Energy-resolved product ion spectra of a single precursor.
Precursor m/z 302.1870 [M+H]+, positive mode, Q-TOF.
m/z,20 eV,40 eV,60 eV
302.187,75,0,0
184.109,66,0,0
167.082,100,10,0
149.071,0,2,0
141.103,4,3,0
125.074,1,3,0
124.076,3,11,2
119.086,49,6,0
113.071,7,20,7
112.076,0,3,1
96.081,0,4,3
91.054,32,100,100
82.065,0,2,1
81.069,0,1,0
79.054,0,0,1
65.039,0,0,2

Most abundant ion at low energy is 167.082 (C8H11N2O2+); at high energy it is 91.054 (C7H7+).
{"fragments": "184.109 C8H14N3O2+; 167.082 C8H11N2O2+; 124.076 C7H10NO+; 119.086 C9H11+; 113.071 C5H9N2O+; 91.054 C7H7+", "formula": "C17H23N3O2", "smiles": "CCC(NC(=O)N1CCC2(CNC(=O)C2)C1)c1ccccc1"}
